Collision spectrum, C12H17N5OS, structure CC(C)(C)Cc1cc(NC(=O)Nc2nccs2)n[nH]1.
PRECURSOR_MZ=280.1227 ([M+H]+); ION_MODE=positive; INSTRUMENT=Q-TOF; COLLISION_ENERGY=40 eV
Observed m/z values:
[101.017, 44.5], [110.036, 5.8], [123.043, 2.5], [124.051, 26.2], [154.135, 3.5], [164.083, 3.2], [180.114, 100.0]
